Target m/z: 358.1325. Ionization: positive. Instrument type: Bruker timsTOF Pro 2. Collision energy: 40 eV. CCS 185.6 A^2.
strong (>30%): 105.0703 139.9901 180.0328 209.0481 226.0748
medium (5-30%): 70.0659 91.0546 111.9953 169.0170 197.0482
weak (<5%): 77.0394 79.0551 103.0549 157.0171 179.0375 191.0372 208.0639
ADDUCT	[M+H]+
PRECURSOR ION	C19H21ClN3O2+
FORMULA	C19H20ClN3O2
GROUPS	amide; benzene ring; pyridine; pyrrolidine; aryl chloride
SMILES	O=C(NC1CCN(C(=O)CCc2ccccc2)C1)c1ccc(Cl)cn1
NAME	5-chloro-N-[1-(3-phenylpropanoyl)pyrrolidin-3-yl]pyridine-2-carboxamide
